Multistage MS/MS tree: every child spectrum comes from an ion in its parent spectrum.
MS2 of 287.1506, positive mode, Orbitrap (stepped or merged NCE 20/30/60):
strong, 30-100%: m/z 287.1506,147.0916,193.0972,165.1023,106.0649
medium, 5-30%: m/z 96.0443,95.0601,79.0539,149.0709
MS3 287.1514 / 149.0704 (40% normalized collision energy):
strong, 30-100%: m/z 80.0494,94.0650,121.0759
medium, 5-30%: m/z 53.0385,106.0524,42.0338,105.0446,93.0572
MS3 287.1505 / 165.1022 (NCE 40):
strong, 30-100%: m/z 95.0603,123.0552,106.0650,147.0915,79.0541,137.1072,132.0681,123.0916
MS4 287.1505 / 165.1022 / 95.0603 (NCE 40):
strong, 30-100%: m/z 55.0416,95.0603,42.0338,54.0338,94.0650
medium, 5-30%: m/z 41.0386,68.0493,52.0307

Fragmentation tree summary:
C15H19N4O2+, minus C7H10N2O gives C8H9N2O+
C15H19N4O2+, minus C6H6N2O gives C9H13N2O+, minus C4H6O gives C5H7N2+
1. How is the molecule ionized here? [M+H]+
2. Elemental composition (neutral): C15H18N4O2
3. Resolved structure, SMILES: Cn1cc(C(=O)Nc2ccncc2)c(C2CCOCC2)n1
